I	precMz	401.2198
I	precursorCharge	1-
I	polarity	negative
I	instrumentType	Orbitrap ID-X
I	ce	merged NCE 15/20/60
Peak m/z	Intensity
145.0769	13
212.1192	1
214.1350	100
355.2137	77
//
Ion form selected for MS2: [M+HCOO]-
Neutral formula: C20H28N4O2
What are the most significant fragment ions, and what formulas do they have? 355.2137 C20H27N4O2-, 214.1350 C13H16N3-, 145.0769 C9H9N2-
Structure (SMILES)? CCNC(=O)CCCC(=O)N1CCCC(c2nc3ccc(C)cc3[nH]2)C1
